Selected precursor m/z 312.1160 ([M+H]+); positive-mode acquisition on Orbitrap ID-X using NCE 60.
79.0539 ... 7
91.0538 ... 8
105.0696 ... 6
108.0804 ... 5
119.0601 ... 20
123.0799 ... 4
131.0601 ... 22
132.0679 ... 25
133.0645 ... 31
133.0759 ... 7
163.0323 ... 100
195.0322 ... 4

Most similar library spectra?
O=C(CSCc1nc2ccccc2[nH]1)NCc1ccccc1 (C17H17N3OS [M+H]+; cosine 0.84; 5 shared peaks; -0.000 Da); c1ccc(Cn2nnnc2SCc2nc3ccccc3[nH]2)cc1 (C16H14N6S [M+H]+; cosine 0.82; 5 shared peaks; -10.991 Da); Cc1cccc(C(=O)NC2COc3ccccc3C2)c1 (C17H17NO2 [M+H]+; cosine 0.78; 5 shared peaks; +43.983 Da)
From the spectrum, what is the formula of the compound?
C17H17N3OS
Which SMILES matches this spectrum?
Cc1ccc(NC(=O)CSCc2nc3ccccc3[nH]2)cc1
